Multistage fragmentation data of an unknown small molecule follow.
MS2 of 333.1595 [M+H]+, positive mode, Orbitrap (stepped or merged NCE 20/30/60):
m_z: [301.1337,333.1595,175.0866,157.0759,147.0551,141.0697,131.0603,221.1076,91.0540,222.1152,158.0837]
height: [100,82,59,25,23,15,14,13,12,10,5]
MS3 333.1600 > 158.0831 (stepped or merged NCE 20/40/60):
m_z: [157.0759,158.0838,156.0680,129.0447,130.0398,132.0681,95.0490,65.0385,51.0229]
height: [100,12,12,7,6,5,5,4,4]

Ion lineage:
C21H21N2O2+ -(C11H11O2)-> C10H10N2+
Molecular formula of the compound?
C21H20N2O2
Which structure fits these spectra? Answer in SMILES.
c1cc(OCCn2c(COC)nc3ccccc32)c2ccccc2c1
Proper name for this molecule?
2-(methoxymethyl)-1-[2-(1-naphthyloxy)ethyl]-1H-benzimidazole
